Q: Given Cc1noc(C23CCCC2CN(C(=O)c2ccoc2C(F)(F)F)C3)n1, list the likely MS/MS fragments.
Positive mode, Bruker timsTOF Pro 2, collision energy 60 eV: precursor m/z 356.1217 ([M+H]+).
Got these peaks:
INTENSE, > 30 %	135.006 / 163.001
MODERATE, 5–30 %	91.055 / 107.011 / 117.015 / 120.009 / 145.010
FAINT, ≤ 5 %	77.039 / 83.025 / 113.004
Collision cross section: 167.9
